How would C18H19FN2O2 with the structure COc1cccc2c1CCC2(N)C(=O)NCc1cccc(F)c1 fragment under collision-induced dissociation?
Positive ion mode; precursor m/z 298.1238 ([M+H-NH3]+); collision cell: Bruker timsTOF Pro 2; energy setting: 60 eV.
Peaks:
MZ	I
83.030	265
89.040	21
103.054	56
104.064	26
109.046	999
115.056	170
117.070	35
131.049	31
